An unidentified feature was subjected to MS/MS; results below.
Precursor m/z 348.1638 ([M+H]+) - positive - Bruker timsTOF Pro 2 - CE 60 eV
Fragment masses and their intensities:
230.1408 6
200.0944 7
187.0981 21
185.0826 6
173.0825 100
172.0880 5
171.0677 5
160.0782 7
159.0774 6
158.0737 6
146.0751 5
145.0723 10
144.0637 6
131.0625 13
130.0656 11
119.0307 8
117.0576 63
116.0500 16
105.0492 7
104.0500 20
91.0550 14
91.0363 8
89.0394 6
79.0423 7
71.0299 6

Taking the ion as [M+H]+, the neutral mass is 348.1638 - 1.0073 = 347.1565 Da.
Of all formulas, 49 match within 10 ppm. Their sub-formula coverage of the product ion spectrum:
C17H19F2N5O +2.2 ppm, 96%
C17H22FN5S -4.2 ppm, 92%
C20H18FN5 +5.5 ppm, 89%
C12H22FN7O2S +7.3 ppm, 96%
C14H23F2N5OS -7.5 ppm, 97%
Rather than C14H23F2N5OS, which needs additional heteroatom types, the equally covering C17H19F2N5O is selected (+2.2 ppm, RDBE 10).
Here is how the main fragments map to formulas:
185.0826 C10H9N4+, loss of C7H11F2NO
173.0825 C9H9N4+, loss of C8H11F2NO
145.0723 C7H9F2N+, loss of C10H11N4O
144.0637 C7H8F2N+, loss of C10H12N4O
119.0307 C5H5F2O+, loss of C12H15N5
104.0500 C7H6N+, loss of C10H14F2N4O
91.0363 C4H5F2+, loss of C13H15N5O
71.0299 C4H4F+, loss of C13H16FN5O
Solution: 1-[(1S,2S)-2-(difluoromethyl)cyclopropanecarbonyl]-4-[3-(pyridin-3-yl)-1H-pyrazol-5-yl]piperazine (C17H19F2N5O), SMILES O=C(C1CC1C(F)F)N1CCN(c2cc(-c3cccnc3)n[nH]2)CC1.
